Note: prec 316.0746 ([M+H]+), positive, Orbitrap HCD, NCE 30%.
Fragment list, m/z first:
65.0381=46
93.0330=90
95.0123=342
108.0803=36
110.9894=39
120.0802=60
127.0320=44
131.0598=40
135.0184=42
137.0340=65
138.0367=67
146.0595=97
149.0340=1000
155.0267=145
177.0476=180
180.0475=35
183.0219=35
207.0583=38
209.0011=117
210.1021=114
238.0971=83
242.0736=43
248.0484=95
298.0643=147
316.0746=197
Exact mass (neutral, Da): 315.0678
Precursor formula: C15H14N3O3S+
Fragment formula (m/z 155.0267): C6H7N2OS+
Determine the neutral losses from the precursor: H2O (water) to 298.0643
Formula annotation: C15H13N3O3S
Groups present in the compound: amide; thioether; benzene ring; furan
Connectivity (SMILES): Cc1ccccc1NC(=O)CSc1nnc(-c2ccco2)o1
